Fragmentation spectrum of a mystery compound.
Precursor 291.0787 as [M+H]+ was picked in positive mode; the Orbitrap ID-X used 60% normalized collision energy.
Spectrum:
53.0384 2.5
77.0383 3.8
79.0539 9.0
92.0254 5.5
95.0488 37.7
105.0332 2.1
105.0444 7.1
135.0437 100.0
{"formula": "C14H14N2O3S", "smiles": "C1Cc2nc(NC(=O)c3ccccc3OC)sc2CO1"}
